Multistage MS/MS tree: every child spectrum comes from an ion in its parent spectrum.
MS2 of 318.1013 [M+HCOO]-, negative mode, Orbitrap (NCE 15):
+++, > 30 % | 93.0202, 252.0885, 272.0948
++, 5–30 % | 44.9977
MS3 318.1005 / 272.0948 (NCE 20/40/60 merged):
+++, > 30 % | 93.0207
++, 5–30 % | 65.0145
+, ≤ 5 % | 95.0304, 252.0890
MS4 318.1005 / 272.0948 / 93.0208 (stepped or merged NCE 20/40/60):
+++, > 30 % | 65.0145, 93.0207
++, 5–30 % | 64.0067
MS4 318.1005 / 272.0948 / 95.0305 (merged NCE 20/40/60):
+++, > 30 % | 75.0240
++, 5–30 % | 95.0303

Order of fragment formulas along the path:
C14H13FN5O3-, minus CH2O2 gives C13H11FN5O-, minus C10H10FNO gives C3HN4-
C14H13FN5O3-, minus CH2O2 gives C13H11FN5O-, minus C7H7N5O gives C6H4F-
Determine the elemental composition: C13H12FN5O
Structure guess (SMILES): c1nc(C#N)nn1CC(=O)N(C)Cc1ccccc1F
